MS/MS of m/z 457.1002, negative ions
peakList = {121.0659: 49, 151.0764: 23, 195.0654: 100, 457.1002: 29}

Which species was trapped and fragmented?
[M+Cl]-
What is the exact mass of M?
422.1325
Best-fit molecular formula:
C19H22N2O9
Q: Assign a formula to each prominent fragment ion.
195.0654 C10H11O4-, 151.0764 C9H11O2-, 121.0659 C8H9O-
Rings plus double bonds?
10
Compound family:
Nucleosides, nucleotides, and analogues > Pyrimidine nucleosides
Natural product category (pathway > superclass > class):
Carbohydrates > Nucleosides
Suggested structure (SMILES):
COc1cc(C)c(C(=O)OC2C(O)C(CO)OC2n2ccc(=O)[nH]c2=O)c(OC)c1
Best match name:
kipukasin E
Which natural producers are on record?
Aspergillus versicolor
MS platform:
Orbitrap ID-X, MSn scans merged into one pseudo-MS2
Energy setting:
merged NCE 15/20/40/60
